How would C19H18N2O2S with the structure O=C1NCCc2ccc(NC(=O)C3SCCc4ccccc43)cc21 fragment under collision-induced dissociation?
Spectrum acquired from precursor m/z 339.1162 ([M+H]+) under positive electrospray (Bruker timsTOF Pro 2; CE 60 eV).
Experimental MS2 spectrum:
91.055 = 6 (C7H7+); 105.070 = 2 (C8H9+); 115.055 = 100 (C9H7+); 120.081 = 7 (C8H10N+); 134.019 = 11 (C8H6S+); 149.042 = 38 (C9H9S+)
